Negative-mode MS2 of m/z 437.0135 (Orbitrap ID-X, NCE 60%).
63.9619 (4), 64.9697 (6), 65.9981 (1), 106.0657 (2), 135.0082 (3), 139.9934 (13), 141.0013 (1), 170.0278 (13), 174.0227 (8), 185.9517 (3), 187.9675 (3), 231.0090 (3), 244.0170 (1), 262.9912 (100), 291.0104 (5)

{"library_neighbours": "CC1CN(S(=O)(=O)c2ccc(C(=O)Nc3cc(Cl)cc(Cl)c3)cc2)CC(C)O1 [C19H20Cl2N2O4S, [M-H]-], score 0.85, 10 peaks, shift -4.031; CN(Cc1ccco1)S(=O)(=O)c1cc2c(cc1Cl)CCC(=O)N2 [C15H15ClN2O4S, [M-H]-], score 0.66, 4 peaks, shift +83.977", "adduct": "[M-H]-", "neutral_mass": "438.0208", "candidate_formulas": "C19H16Cl2N2O4S (0.0 ppm), C19H13Cl2F5O2 (-1.1 ppm), C23H13ClFO4P (-3.7 ppm); 189 CHNOPSFCl formulas within 5 ppm", "formula": "C19H16Cl2N2O4S", "fragments": "185.9517 C7H2Cl2NO-, 174.0227 C6H8NO3S-, 170.0278 C7H8NO2S-, 64.9697 HO2S-, 63.9619 O2S-", "smiles": "CN(Cc1ccco1)S(=O)(=O)c1ccc(C(=O)Nc2cc(Cl)ccc2Cl)cc1"}
